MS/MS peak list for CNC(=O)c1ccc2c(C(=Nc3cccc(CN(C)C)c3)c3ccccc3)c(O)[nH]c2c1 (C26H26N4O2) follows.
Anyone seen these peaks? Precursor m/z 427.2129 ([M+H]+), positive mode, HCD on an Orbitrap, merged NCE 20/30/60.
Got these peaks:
194.097	14	C14H12N+
219.092	17	C15H11N2+
280.112	13
297.139	16	C21H17N2+
310.111	18	C21H14N2O+
325.134	59	C22H17N2O+
382.155	100	C24H20N3O2+
427.214	46	C26H27N4O2+
